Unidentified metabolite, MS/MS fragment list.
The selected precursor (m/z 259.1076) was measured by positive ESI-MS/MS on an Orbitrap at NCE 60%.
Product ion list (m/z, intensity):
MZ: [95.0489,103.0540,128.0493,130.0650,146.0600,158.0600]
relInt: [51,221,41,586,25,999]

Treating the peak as [M+H]+ leaves a neutral of 259.1076 - 1.0073 = 258.1003 Da.
Searched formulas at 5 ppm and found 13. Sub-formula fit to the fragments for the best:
C12H16F2N2S +0.4 ppm, 42%
C14H14N2O3 -0.5 ppm, 100%
C6H16ClFN6O2 -1.6 ppm, 63%
C9H15ClN6O +2.9 ppm, 66%
C8H15N6O2P +3.5 ppm, 100%
Tie-break: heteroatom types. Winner C14H14N2O3 (-0.5 ppm, RDBE 9); runner-up C8H15N6O2P needs more element kinds.
Main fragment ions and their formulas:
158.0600 C10H8NO+, loss of C4H7NO2
130.0650 C9H8N+, loss of C5H7NO3; indolylmethyl (quinolinium)
128.0493 C9H6N+, loss of C5H9NO3
Putative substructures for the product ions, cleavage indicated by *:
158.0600 *C(=O)c1cn(C)c2ccccc12
130.0650 *c1cn(C)c2ccccc12
128.0493 *c1cn(C)c2ccccc12
In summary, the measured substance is Cn1cc(C(=O)NC2(C(=O)O)CC2)c2ccccc21, of composition C14H14N2O3.
